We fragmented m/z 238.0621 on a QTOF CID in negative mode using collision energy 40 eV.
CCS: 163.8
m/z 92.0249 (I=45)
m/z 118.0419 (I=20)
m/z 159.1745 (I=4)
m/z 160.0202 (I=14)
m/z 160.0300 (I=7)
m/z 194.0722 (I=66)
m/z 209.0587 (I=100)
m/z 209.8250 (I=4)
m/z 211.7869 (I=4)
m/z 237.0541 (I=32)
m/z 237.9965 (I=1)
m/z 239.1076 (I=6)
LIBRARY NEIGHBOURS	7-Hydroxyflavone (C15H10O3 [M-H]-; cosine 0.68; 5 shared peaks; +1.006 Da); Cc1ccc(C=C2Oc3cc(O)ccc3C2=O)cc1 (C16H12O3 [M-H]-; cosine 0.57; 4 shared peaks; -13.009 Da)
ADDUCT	[M-H]-
NEUTRAL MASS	239.0695
FORMULA	C13H9N3O2
PRECURSOR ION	C13H8N3O2-
FRAGMENTS	194.0722 C12H8N3-, 118.0419 C6H4N3-
SMILES	Oc1cccc(-c2nc(-c3ccncc3)no2)c1
